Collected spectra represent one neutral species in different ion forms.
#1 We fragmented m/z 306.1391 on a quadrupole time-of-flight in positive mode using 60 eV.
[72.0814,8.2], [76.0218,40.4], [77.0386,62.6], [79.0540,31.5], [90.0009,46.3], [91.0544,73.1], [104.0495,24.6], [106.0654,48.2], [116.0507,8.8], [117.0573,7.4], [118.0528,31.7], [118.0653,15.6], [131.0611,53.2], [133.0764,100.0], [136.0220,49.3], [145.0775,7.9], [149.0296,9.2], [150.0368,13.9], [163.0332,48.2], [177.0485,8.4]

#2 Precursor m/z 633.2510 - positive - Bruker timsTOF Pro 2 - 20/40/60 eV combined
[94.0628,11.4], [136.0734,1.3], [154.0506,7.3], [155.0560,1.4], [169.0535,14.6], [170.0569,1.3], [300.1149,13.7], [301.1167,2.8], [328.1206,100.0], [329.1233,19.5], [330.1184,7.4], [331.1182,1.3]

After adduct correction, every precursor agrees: 305.1318 from 306.1391 as [M+H]+; 305.1309 from 633.2510 as [2M+Na]+.
Suggest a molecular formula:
C14H19N5OS
Base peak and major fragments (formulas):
from the [2M+Na]+ precursor, 328.1206 C14H19N5NaOS+; 94.0628 C4H9NNa+
SMILES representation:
CCC(C)NC(=O)CSc1nnnn1-c1ccc(C)cc1
